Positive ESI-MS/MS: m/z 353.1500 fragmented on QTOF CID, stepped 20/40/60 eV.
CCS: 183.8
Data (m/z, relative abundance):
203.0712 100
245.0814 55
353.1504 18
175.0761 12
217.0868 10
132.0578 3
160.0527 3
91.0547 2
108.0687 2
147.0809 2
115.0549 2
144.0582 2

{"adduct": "[M+H]+", "formula": "C20H20N2O4", "smiles": "COc1ccc2c(C)c(CCC(=O)NCc3ccncc3)c(=O)oc2c1"}
